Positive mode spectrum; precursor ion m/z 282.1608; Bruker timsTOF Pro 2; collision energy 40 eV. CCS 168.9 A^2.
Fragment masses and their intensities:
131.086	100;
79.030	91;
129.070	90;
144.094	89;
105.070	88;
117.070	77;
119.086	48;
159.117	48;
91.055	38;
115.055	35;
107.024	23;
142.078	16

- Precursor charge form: [M+H]+
- Suggest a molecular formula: C17H19N3O
- Can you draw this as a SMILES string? C(=O)(c1cnccn1)N1CCc2c(cccc2C(C)C)C1
